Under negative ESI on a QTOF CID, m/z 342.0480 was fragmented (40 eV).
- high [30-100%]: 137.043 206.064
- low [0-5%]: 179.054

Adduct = [M-H]-
Formula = C14H17NO5S2
Precursor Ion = C14H16NO5S2-
Fragments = 206.064 C11H12NOS-, 137.043 C8H9S-
Smiles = O=C(O)C1CS(=O)(=O)CCN1C(=O)c1csc2c1CCCC2
